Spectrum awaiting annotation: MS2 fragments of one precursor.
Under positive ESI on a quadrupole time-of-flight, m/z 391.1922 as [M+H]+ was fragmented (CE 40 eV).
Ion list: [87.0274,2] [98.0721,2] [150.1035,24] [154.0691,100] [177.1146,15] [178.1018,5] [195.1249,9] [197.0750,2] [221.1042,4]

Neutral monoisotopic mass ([M+H]+): 391.1922 - 1.0073 = 390.1849 Da
Exam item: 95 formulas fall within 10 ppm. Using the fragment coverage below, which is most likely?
C15H27FN6O3S 0.0 ppm, 100%
C13H21F3N10O -0.7 ppm, 99%
C16H31N4O3PS -1.3 ppm, 100%
C15H25ClF2N8 -2.4 ppm, 97%
C18H26N6O2S +2.9 ppm, 100%
Coverage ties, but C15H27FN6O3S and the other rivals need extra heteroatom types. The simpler C18H26N6O2S is right (+2.9 ppm; RDBE 9).
How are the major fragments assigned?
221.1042 C10H13N4O2+, loss of C8H14N2S
195.1249 C9H15N4O+, loss of C9H12N2OS
177.1146 C9H13N4+, loss of C9H14N2O2S
154.0691 C8H12NS+, loss of C10H15N5O2
150.1035 C8H12N3+, loss of C10H15N3O2S
Interpreted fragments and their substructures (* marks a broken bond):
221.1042 *C(=O)NC1CCCN(c2ccn(C)n2)C1=O
195.1249 *NC1CCCN(c2ccn(C)n2)C1=O
154.0691 *C(C)(C)c1nc(C)c(C)s1
Confirmed: Cc1nc(C(C)(C)NC(=O)NC2CCCN(c3ccn(C)n3)C2=O)sc1C (C18H26N6O2S).
